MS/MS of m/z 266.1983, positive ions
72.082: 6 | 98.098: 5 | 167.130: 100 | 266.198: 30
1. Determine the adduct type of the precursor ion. [M+H]+
2. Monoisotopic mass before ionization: 265.1903
3. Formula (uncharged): C13H23N5O
4. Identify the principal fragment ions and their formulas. 167.130 C8H15N4+, 98.098 C6H12N+, 72.082 C4H10N+
5. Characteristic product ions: 72.082 = valine immonium
6. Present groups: amide; primary amine; piperidine
7. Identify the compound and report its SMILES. CC(C)C(N)C(=O)N1CCCC(Cn2cncn2)C1
8. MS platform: Bruker timsTOF Pro 2
9. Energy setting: 20 eV
10. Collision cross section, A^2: 158.5
